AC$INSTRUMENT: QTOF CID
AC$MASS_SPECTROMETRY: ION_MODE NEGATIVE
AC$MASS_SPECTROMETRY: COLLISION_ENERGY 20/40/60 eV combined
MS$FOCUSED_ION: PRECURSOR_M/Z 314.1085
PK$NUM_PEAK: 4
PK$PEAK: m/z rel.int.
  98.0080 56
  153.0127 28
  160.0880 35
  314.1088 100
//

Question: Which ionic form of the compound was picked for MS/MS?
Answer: [M-H]-
Question: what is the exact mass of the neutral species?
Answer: 315.1154
Question: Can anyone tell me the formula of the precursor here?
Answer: C15H16N5OS-
Question: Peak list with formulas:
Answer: 160.0880 C9H10N3-; 153.0127 C6H5N2OS-; 98.0080 C4H4NS-
Question: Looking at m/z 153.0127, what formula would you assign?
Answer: C6H5N2OS-
Question: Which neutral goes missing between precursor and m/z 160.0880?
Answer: C6H6N2OS
Question: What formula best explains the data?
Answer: C15H17N5OS
Question: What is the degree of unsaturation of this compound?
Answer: 10
Question: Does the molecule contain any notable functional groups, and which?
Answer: amide, pyridine, pyrazole, thiazole
Question: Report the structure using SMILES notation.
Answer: Cc1csc(CNC(=O)c2cc(C)nc3c2c(C)nn3C)n1
Question: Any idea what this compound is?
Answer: 1,3,6-trimethyl-N-[(4-methyl-1,3-thiazol-2-yl)methyl]-1H-pyrazolo[3,4-b]pyridine-4-carboxamide
